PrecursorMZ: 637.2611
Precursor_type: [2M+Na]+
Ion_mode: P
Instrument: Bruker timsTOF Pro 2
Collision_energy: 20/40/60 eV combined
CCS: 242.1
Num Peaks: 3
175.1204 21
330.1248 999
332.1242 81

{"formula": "C15H21N3O2S", "fragments": "330.1248 C15H21N3NaO2S+", "smiles": "Cc1nc(S(=O)(=O)Cc2ccccn2)n(CC(C)C)c1C"}
